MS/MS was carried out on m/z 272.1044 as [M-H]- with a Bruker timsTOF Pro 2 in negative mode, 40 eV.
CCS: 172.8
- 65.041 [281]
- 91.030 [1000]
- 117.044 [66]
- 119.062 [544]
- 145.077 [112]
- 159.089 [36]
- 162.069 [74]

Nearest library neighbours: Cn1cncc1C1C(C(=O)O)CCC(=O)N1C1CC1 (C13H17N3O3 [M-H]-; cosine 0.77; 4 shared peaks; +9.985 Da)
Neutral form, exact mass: 273.1113
What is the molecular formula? C14H15N3O3
Which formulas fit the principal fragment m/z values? 162.069 C8H8N3O-; 119.062 C7H7N2-; 117.044 C7H5N2-; 91.030 C5H3N2-; 65.041 C5H5-
Propose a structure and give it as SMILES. O=C(NC1CC2(C(=O)O)CC12)c1ccnc(C2CC2)n1
